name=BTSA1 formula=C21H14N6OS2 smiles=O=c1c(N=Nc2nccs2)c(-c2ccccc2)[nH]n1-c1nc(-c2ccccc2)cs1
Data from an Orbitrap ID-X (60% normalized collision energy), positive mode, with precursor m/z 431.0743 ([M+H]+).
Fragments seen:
mass/charge	int (%)	annotation
91.0542	4
104.0494	23
116.0495	3
129.0334	100
134.0185	3
135.0263	5
157.0396	2	C9H5N2O+
160.0215	11	C9H6NS+
187.0325	18
262.0685	5
